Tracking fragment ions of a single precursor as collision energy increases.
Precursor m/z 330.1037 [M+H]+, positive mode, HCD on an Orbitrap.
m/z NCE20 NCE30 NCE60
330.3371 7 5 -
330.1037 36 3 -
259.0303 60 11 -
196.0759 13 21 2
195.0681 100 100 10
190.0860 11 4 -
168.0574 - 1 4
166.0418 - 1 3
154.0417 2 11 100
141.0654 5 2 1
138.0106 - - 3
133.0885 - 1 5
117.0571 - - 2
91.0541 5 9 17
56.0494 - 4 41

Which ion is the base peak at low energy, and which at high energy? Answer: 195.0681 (C10H12ClN2+) and 154.0417 (C8H9ClN+), respectively.
Formula	C14H20ClN3O2S
Smiles	O=S(=O)(N1CCCC1)N1CCN(c2ccc(Cl)cc2)CC1
